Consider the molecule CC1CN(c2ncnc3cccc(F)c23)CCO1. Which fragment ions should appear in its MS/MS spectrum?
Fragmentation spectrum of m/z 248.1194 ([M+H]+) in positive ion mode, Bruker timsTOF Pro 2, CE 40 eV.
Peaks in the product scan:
163.067|100, 149.051|33, 170.072|22, 177.083|20, 248.120|19, 190.078|17, 146.040|17, 122.040|7, 184.087|7, 204.094|7, 147.038|6, 162.059|6
Ion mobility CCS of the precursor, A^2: 150.4
